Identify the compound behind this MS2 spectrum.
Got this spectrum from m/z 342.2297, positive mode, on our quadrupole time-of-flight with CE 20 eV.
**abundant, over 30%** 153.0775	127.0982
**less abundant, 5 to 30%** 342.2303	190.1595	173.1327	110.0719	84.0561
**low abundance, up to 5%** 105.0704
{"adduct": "[M+H]+", "formula": "C19H27N5O", "smiles": "Cc1cccc(C2(CNC(=O)NC(C)c3nncn3C)CCCC2)c1", "name": "1-[1-(4-methyl-4H-1,2,4-triazol-3-yl)ethyl]-3-{[1-(3-methylphenyl)cyclopentyl]methyl}urea"}
